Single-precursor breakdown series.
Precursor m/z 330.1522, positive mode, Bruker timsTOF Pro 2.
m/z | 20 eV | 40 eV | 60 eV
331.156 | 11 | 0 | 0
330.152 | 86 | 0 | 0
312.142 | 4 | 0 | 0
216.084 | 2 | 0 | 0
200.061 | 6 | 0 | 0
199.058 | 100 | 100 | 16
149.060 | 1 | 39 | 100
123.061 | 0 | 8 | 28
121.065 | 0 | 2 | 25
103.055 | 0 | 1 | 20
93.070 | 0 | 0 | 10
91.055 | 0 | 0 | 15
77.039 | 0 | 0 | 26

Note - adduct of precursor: [M+H]+. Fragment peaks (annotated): 199.058 C10H9F2O2+, 121.065 C8H9O+. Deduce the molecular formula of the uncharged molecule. C16H21F2NO4. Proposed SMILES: Cc1cc(C(=O)NCC2CCC(CO)O2)cc(C)c1OC(F)F. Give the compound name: 4-(difluoromethoxy)-N-{[(2R,5S)-5-(hydroxymethyl)oxolan-2-yl]methyl}-3,5-dimethylbenzamide.
